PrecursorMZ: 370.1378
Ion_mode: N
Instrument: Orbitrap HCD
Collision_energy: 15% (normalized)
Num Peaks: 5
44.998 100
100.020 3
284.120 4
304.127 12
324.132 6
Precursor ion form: [M+HCOO]-
Monoisotopic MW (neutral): 325.1402
Molecular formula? C16H18F3N3O
What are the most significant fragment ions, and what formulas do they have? 324.132 C16H17F3N3O-; 304.127 C16H16F2N3O-; 284.120 C16H15FN3O-
List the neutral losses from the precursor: CH2O2 (formic acid from the adduct) to 324.132
Structure, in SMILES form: Cn1nccc1-c1ccc(CCNC(=O)CCC(F)(F)F)cc1
